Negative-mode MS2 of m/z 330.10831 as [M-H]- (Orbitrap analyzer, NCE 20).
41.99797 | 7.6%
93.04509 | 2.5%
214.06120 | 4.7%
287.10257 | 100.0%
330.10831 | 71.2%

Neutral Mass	331.1168
Formula	C16H17N3O5
Neutral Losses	CHNO (isocyanic acid) to 287.10257
Class	Pyrimidine 2-deoxyribonucleosides
Smiles	O=C(Nc1ccn(C2CC(O)C(CO)O2)c(=O)n1)c1ccccc1
Name	N4-Benzoyl-2'-deoxycytidine
